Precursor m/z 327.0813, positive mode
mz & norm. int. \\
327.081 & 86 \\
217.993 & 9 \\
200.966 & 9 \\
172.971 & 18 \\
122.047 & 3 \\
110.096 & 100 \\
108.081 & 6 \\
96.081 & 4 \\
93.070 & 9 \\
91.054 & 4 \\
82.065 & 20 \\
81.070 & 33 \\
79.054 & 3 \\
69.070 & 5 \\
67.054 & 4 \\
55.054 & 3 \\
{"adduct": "[M+H]+", "neutral_mass": "326.0742", "formula": "C13H19BrN4O", "fragments": "110.096 C7H12N+, 82.065 C5H8N+, 81.070 C6H9+", "smiles": "Cn1ncc(Br)c1CC(=O)NC12CCCC1NCC2", "instrument": "Orbitrap ID-X", "collision_energy": "stepped or merged NCE 20/45/60"}
